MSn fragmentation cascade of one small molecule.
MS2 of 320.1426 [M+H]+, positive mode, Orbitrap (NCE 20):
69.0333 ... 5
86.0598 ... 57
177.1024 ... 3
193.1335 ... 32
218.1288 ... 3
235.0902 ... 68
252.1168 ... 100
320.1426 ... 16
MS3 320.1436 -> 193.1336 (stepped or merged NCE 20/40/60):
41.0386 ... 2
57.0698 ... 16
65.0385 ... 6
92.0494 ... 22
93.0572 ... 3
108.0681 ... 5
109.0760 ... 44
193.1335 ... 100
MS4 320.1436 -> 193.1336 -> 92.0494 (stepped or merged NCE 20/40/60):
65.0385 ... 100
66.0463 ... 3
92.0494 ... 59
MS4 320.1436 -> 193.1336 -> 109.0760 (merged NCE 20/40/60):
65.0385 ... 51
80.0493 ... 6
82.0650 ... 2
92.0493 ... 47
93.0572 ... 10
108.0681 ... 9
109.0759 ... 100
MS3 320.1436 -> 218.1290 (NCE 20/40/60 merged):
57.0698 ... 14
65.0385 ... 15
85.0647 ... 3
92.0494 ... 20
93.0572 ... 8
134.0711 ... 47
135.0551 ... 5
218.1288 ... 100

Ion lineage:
C16H22N3O2S+ -(C5H5NOS)-> C11H17N2O+ -(C5H11NO)-> C6H6N+
C16H22N3O2S+ -(C5H5NOS)-> C11H17N2O+ -(C5H8O)-> C6H9N2+
formula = C16H21N3O2S
smiles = CC(C)CC(=O)Nc1ccc(NC(=S)NC(=O)C2CC2)cc1
